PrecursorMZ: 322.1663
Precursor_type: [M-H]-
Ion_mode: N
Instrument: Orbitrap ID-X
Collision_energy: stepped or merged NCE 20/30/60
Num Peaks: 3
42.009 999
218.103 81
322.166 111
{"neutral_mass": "323.1746", "formula": "C18H21N5O", "smiles": "c1cc(COc2cccc(CNc3nnnn3CC)c2)ccc1C"}
